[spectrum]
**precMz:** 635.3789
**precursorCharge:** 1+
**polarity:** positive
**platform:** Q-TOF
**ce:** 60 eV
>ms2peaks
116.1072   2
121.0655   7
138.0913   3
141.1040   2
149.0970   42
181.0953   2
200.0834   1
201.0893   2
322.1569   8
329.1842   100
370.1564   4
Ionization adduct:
[2M+Na]+
Provide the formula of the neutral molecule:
C17H26N2O3
Calculated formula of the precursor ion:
C34H52N4NaO6+
What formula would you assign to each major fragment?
329.1842 C17H26N2NaO3+; 149.0970 C10H13O+; 138.0913 C8H12NO+; 121.0655 C8H9O+
Structure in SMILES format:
CCOc1ccc(C(C)NC(=O)NCC2CCCC2O)cc1
Compound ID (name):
1-[1-(4-ethoxyphenyl)ethyl]-3-[(2-hydroxycyclopentyl)methyl]urea
